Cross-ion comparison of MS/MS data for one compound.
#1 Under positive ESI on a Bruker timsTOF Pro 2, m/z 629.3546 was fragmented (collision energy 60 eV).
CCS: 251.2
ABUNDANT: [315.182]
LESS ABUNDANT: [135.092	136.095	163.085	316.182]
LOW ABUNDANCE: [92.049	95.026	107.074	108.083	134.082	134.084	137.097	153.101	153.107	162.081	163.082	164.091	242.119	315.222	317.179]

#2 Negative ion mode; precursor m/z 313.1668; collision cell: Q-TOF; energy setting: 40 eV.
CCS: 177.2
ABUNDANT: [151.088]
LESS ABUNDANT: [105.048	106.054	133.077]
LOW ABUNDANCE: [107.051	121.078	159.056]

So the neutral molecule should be 314.1737 from 629.3546 as [2M+H]+, 314.1741 from 313.1668 as [M-H]-.
FORMULA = C17H22N4O2
FRAGMENTS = from the [M-H]- precursor, 151.088 C8H11N2O-, 133.077 C8H9N2-, 106.054 C6H6N2-, 105.048 C6H5N2-
SMILES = CCc1cnccc1CNC(=O)C1CCCOC1c1cn[nH]c1
